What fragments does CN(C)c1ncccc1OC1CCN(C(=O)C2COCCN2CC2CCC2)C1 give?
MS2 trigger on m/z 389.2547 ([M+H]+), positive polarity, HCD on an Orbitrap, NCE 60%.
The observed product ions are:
strong (>30%): 69.0696 [C5H9+] 86.0598 [C4H8NO+] 154.1226 [C9H16NO+]
medium (5-30%): 58.0649 [C3H8N+]
weak (<5%): 41.0385 [C3H5+] 56.0493 [C3H6N+] 139.0866 [C7H11N2O+]
